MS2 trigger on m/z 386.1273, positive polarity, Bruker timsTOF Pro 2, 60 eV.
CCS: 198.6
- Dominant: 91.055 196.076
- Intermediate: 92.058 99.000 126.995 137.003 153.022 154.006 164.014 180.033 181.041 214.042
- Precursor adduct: [M+H]+
- Possible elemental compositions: C13H20ClN9OS (0.0 ppm), C20H20ClN3O3 (+1.8 ppm), C13H22F2N3O6P (-3.6 ppm), C16H24ClF3NO2P (+3.9 ppm); 123 CHNOPSFCl formulas within 10 ppm
- Empirical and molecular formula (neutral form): C20H20ClN3O3
- For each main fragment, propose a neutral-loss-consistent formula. 214.042 C13H9ClN+; 196.076 C13H10NO+; 180.033 C8H7ClN3+; 154.006 C7H5ClNO+; 126.995 C6H4ClO+; 99.000 C5H4Cl+
- Proposed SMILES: Clc1ccc(Oc2ccccc2)c(NCc2noc(C3CCOCC3)n2)c1
